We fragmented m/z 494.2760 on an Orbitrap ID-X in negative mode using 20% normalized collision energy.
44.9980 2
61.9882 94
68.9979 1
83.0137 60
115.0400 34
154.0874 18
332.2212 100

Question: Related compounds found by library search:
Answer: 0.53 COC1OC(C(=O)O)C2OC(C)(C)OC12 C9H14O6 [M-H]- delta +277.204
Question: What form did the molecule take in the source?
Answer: [M+HCOO]-
Question: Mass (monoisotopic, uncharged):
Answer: 449.2777
Question: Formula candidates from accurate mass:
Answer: C25H39NO6 (+0.1 ppm), C15H37F2N7O6 (+1.0 ppm), C26H40FNO2S (+3.2 ppm), C18H37ClFN9O (-3.5 ppm), C21H38F3N5S (-4.9 ppm); 25 CHNOPSFCl formulas within 5 ppm
Question: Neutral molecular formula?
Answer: C25H39NO6
